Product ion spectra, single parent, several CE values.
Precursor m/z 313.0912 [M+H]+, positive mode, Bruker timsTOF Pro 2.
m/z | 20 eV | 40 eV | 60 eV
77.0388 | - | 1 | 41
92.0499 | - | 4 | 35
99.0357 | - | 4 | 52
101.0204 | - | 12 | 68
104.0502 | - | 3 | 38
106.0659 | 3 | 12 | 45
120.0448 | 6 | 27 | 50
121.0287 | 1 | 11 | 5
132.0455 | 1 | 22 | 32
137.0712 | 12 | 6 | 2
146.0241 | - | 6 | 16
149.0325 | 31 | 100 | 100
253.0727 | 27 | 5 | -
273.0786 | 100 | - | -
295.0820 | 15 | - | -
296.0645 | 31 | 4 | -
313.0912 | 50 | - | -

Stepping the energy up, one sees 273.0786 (C13H10FN4O2+) lose its lead to 149.0325 (C5H4F3N2+).
formula: C13H11F3N4O2
smiles: NC(=O)c1ccc(NC(=O)Cn2ccc(C(F)(F)F)n2)cc1
